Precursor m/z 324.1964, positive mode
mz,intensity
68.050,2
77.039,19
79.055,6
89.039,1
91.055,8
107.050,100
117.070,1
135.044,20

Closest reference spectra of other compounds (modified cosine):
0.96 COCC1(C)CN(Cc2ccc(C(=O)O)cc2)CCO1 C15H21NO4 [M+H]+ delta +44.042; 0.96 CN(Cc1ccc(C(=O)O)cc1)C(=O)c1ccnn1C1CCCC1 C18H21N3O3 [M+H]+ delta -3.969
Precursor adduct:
[M+H]+
Monoisotopic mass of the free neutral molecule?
323.1885
Neutral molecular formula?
C21H25NO2
Give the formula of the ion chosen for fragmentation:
C21H26NO2+
What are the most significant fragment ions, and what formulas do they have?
135.044 C8H7O2+; 107.050 C7H7O+; 91.055 C7H7+; 79.055 C6H7+; 77.039 C6H5+
From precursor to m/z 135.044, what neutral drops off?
C13H19N
Substructure-indicative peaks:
91.055 = benzyl/tropylium; 77.039 = phenyl
rdbe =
10
Which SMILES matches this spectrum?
C(=O)(O)c1ccc(CN2CCC(c3ccccc3)C(CC)C2)cc1
Instrument:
Bruker timsTOF Pro 2
Energy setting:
60 eV
Collision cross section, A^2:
185.6
